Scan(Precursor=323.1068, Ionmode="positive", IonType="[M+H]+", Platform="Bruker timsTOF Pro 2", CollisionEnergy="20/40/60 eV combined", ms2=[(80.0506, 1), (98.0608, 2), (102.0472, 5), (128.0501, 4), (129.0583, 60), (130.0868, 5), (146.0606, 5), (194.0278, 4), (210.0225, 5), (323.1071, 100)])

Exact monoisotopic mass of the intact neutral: 322.0987
Determine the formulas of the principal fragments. 194.0278 C9H8NO2S+; 130.0868 C6H12NO2+; 129.0583 C9H7N+; 128.0501 C9H6N+
m/z 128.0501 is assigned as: C9H6N+
Chemical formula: C15H18N2O4S
double_bond_equivalents: 8
Groups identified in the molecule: alcohol; methoxy; sulfonamide; benzene ring; pyridine; pyrrolidine
Proposed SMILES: COC1CC(CO)N(S(=O)(=O)c2cccc3ncccc23)C1
